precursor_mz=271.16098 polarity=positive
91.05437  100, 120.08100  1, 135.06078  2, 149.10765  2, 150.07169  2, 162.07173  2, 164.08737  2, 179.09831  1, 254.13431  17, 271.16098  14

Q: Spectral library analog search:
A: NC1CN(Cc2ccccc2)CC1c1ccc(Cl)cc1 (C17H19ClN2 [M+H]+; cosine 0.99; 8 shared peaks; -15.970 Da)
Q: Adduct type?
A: [M+H]+
Q: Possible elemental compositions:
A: C8H22N4O6 (-0.9 ppm), C17H19FN2 (+1.8 ppm), C14H20F2N2O (-2.5 ppm), C7H17F3N8 (+3.2 ppm), C9H23FN4O2S (+4.2 ppm)
Q: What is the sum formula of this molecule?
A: C17H19FN2
Q: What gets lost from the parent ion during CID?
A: H3N (ammonia) to 254.13431
Q: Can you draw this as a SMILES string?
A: NC1CN(Cc2ccccc2)CC1c1ccc(F)cc1
Q: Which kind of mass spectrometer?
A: Orbitrap ID-X
Q: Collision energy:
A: NCE 30
